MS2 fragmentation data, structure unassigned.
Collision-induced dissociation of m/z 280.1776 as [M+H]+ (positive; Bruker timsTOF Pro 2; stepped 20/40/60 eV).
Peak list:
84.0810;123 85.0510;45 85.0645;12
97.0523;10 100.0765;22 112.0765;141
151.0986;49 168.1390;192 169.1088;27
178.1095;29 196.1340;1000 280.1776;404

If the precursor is [M+H]+, then M = 280.1776 - 1.0073 = 279.1703 Da.
Accurate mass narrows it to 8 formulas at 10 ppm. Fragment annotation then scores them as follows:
C10H22FN5O3 -1.2 ppm, 98%
C13H21N5O2 +2.9 ppm, 100%
C11H26N3O3P -3.1 ppm, 39%
C8H22ClN9 +5.9 ppm, 71%
C10H25N5O2S -9.2 ppm, 94%
The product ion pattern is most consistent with C13H21N5O2 (mass error +2.9 ppm, RDBE 6).
Can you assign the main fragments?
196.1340 C11H18NO2+, loss of C2H4N4
168.1390 C10H18NO+, loss of C3H4N4O
151.0986 C7H11N4+, loss of C6H11NO2
112.0765 C6H10NO+, loss of C7H12N4O
84.0810 C5H10N+, loss of C8H12N4O2; tetrahydropyridinium (piperidine type)
Explained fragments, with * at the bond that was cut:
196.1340 *C(=O)C1CCCN(C(=O)C(C)(C)C)C1
168.1390 *C1CCCN(C(=O)C(C)(C)C)C1
84.0810 *C1CCCN(*)C1
These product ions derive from CC(C)(C)C(=O)N1CCCC(C(=O)Nc2nnc[nH]2)C1, molecular formula C13H21N5O2.
